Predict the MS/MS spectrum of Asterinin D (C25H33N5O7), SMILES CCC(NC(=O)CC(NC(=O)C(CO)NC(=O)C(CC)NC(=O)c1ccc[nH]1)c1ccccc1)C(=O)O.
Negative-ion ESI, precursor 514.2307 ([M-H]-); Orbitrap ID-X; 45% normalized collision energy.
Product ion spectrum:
mz <- c(54.0348, 66.0348, 73.0406, 102.0560, 109.0407, 121.0407, 123.0563, 131.0502, 141.0669, 144.0665, 148.0277, 149.0719, 158.0936, 166.0620, 177.0667, 184.0723, 188.1076, 232.0969, 233.1034, 251.1137)
intensity <- c(10, 10, 9, 54, 26, 10, 13, 24, 13, 10, 12, 12, 23, 25, 100, 54, 87, 78, 13, 52)
assignment <- c("C3H4N-", "C4H4N-", "C2H5N2O-", "C4H8NO2-", "C5H5N2O-", "C6H5N2O-", "C6H7N2O-", "C9H7O-", "C6H9N2O2-", "C6H10NO3-", "C7H4N2O2-", "C8H9N2O-", "C6H12N3O2-", "C7H8N3O2-", "C9H9N2O2-", "C7H10N3O3-", "C12H14NO-", "C13H14NO3-", NA, NA)
